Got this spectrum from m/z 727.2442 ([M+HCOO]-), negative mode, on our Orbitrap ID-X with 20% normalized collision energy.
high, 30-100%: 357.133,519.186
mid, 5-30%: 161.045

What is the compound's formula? C32H42O16. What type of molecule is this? Lignan glycosides. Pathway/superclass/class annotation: Shikimates and Phenylpropanoids; Lignans; Furofuranoid lignans. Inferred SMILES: COc1cc(C2OCC3C(c4ccc(OC5OC(CO)C(O)C(O)C5O)c(OC)c4)OCC23)ccc1OC1OC(CO)C(O)C(O)C1O. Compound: Pinoresinol diglucoside. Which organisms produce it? Eucommia ulmoides, Sedum sarmentosum, Eleutherococcus senticosus.
